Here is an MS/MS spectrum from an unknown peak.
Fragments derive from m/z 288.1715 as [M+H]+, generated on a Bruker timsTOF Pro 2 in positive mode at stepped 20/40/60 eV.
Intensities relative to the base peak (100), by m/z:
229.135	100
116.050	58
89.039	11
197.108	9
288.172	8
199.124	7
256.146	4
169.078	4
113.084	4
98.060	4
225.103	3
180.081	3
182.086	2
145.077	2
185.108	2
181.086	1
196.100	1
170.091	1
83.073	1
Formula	C16H21N3O2
Smiles	CNC(=O)C1(COC)CCCN1Cc1ccccc1C#N
